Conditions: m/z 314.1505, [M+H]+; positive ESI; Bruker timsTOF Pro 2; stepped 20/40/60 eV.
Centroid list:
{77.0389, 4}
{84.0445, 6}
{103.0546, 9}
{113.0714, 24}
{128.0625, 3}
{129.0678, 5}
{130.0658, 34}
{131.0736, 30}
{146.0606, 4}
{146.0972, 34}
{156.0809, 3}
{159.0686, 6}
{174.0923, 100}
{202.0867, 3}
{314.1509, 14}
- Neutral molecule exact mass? 313.1426
- Which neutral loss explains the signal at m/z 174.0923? C6H8N2O2
- What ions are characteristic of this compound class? 130.0658 = indolylmethyl (quinolinium); 77.0389 = phenyl
- Candidate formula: C17H19N3O3
- Structure, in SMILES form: CCOc1cccc2[nH]cc(CC(=O)NCCc3ccon3)c12
- Which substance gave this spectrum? 2-(4-ethoxy-1H-indol-3-yl)-N-[2-(1,2-oxazol-3-yl)ethyl]acetamide
